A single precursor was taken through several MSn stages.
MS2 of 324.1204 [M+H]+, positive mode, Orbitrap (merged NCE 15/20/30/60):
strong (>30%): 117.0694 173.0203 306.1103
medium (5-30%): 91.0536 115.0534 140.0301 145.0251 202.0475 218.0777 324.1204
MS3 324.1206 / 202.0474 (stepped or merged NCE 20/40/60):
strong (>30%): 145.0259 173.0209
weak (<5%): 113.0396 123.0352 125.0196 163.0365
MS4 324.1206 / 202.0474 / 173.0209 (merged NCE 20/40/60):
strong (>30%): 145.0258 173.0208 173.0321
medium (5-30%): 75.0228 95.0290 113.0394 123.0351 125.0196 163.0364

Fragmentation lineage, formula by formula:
C17H17F3NO2+, minus C8H10O gives C9H7F3NO+, minus CH3N gives C8H4F3O+
What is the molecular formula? C17H16F3NO2. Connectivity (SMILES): O=C(NCC(O)Cc1ccccc1)c1cccc(C(F)(F)F)c1.
